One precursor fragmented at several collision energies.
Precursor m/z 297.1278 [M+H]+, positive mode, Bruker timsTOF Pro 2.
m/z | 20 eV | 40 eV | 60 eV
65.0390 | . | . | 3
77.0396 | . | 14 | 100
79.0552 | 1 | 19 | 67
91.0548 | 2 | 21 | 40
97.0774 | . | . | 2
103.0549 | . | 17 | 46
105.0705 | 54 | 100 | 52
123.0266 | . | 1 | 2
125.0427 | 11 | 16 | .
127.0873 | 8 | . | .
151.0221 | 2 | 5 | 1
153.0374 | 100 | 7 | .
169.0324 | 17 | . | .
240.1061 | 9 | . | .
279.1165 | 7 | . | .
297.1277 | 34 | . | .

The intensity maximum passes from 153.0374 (C8H9OS+) at low energy to 77.0396 (C6H5+) at high energy.
Question: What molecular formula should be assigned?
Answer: C14H20N2O3S
Question: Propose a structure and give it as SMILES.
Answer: Cc1ccc(C)c(S(=O)(=O)NC2C(=O)NCC2(C)C)c1
Question: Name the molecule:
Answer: N-(4,4-dimethyl-2-oxopyrrolidin-3-yl)-2,5-dimethylbenzene-1-sulfonamide
